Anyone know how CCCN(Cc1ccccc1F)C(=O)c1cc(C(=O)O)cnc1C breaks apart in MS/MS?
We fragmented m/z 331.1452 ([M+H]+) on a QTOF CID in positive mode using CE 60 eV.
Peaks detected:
80.0494:63[C5H6N+] 82.0653:14[C5H8N+] 83.0292:12 92.0498:23[C6H6N+] 108.0447:69[C6H6NO+] 109.0453:87[C7H6F+] 118.0292:18[C7H4NO+] 120.0449:22[C7H6NO+] 136.0397:100[C7H6NO2+] 164.0347:22[C8H6NO3+] 166.0503:21[C8H8NO3+]
Collision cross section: 176.9
